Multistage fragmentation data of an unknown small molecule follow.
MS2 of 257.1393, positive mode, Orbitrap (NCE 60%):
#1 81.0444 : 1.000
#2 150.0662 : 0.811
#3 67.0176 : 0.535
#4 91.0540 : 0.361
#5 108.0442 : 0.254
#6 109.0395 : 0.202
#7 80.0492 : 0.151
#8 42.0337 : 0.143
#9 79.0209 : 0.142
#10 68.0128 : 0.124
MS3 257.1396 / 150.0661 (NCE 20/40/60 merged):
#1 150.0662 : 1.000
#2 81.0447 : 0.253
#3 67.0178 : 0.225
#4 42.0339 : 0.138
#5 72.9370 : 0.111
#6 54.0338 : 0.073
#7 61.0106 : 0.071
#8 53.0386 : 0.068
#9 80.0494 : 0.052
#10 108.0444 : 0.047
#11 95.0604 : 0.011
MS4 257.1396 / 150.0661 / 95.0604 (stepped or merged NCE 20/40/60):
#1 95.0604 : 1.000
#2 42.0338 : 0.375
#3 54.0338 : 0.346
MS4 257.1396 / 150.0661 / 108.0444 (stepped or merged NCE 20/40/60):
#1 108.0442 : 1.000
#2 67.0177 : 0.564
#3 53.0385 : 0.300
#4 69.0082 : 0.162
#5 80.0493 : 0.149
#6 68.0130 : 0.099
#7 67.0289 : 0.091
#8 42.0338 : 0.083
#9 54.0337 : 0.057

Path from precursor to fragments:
C14H17N4O+, minus C7H9N gives C7H8N3O+, minus C2HNO gives C5H7N2+
C14H17N4O+, minus C7H9N gives C7H8N3O+, minus CH2N2 gives C6H6NO+
Question: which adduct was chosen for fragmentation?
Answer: [M+H]+
Question: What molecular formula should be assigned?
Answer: C14H16N4O
Question: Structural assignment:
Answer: Cc1nc(N)nc(C)c1C(=O)NCc1ccccc1
